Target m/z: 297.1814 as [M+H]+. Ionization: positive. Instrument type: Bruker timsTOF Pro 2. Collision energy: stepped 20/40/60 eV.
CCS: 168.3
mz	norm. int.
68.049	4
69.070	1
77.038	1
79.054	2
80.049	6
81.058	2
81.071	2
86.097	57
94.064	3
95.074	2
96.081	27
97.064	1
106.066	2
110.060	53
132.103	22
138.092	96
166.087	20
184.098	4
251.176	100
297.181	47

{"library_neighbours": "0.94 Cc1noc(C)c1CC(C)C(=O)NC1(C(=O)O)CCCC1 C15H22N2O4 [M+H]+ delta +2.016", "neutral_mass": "296.1736", "formula": "C15H24N2O4", "precursor_ion": "C15H25N2O4+", "rdbe": "5", "smiles": "N(C(=O)C(C)Cc1c(C)noc1C)C(C(=O)O)C(C)CC"}
